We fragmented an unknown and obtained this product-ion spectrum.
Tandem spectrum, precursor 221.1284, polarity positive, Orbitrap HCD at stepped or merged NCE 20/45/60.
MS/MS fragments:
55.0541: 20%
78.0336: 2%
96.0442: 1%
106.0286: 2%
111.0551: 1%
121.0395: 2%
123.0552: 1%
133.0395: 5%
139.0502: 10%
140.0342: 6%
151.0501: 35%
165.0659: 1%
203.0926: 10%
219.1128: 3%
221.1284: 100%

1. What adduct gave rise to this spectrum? [M+H]+
2. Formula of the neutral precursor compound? C12H16N2O2
3. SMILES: O=C(O)c1ccc(N2CCCCCC2)nc1
